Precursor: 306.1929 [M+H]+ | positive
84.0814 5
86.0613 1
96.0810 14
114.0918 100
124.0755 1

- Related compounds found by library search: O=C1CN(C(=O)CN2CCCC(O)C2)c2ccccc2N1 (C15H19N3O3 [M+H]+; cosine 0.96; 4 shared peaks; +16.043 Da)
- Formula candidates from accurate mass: C15H23N5O2 (+1.5 ppm), C15H31NOS2 (+3.0 ppm), C10H23F4N5O (+5.7 ppm); 10 CHNOPSFCl formulas within 10 ppm
- What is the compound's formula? C15H23N5O2
- What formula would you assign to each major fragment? 114.0918 C6H12NO+; 96.0810 C6H10N+; 84.0814 C5H10N+
- functional_groups: amide; alcohol; tertiary amine; piperidine; piperazine
- What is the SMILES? O=C(CN1CCCC(O)C1)N1CCN(c2cnccn2)CC1
- What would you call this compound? 2-(3-hydroxypiperidin-1-yl)-1-[4-(pyrazin-2-yl)piperazin-1-yl]ethan-1-one
- MS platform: Bruker timsTOF Pro 2
- Energy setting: 40 eV
- CCS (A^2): 177.2
